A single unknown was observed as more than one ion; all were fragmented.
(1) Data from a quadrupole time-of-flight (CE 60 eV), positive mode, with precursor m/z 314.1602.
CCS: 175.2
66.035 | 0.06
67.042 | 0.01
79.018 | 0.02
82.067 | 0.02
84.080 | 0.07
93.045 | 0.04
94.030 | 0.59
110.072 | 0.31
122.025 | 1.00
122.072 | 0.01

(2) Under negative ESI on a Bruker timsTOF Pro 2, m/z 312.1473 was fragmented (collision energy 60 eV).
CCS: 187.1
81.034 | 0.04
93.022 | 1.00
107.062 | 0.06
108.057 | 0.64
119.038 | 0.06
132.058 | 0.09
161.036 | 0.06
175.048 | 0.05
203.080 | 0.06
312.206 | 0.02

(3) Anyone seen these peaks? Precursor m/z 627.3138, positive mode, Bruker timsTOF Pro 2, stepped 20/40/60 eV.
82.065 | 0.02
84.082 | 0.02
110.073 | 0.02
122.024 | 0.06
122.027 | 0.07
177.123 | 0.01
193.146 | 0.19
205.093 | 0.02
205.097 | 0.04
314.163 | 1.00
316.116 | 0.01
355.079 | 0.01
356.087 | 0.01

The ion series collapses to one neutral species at 313.1529 from 314.1602 as [M+H]+; 313.1546 from 312.1473 as [M-H]-; 313.1533 from 627.3138 as [2M+H]+.
- Suggest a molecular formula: C16H19N5O2
- Fragmentation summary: from the [M-H]- precursor, 161.036 C8H5N2O2-, 132.058 C7H6N3-, 108.057 C5H6N3-, 107.062 C6H7N2-, 81.034 C5H5O-
- Which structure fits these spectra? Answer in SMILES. Cc1ccc(NC2CCN(C(=O)c3ccc(O)nc3)CC2)nn1
- Identity: 5-{4-[(6-methylpyridazin-3-yl)amino]piperidine-1-carbonyl}pyridin-2-ol
